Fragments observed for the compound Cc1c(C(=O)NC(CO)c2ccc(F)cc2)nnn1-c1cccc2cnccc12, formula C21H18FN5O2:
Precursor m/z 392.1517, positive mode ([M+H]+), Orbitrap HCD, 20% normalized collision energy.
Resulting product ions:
strong (>30%): 183.092 171.055
medium (5-30%): 364.145 255.088 254.104 [C13H12N5O+] 227.082 225.090 211.087 209.071 139.055 [C8H8FO+]
weak (<5%): 392.151 [C21H19FN5O2+] 305.109 226.098 199.087 145.076 129.057
